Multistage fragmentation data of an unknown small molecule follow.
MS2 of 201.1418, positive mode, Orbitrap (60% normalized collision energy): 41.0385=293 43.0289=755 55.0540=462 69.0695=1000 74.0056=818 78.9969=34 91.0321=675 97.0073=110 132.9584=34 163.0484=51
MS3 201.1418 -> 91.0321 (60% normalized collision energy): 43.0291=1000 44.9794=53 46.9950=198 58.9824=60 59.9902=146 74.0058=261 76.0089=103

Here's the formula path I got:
C10H21N2S+ -(C8H14)-> C2H7N2S+
ADDUCT: [M+H]+
FORMULA: C10H20N2S
SMILES: CSC1=NC(C)(C)CCC(C)(C)N1
